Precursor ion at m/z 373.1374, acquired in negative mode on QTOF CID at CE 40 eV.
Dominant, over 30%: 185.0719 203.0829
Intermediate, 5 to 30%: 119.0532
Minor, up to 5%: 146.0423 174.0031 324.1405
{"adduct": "[M-H]-", "neutral_mass": "374.1442", "formula": "C20H20F2N2O3", "fragments": "203.0829 C11H11N2O2-; 185.0719 C11H9N2O-", "smiles": "CC(NC(=O)c1ccccc1N1CCCC1=O)c1ccccc1OC(F)F"}
